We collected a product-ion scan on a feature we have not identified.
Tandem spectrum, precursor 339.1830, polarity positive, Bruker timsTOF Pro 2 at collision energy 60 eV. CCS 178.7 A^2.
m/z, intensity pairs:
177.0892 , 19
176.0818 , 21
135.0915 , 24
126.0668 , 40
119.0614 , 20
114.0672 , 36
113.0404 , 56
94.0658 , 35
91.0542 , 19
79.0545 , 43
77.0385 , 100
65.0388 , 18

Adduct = [M+H]+
Fragments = 176.0818 C9H10N3O+; 114.0672 C4H8N3O+; 113.0404 C6H6FO+; 79.0545 C6H7+; 77.0385 C6H5+
Formula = C16H23FN4O3
Rdbe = 7
Smiles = Cn1nc(C2CC(O)C(CNC(=O)C(F)=C3CCC3)C2)n(C)c1=O
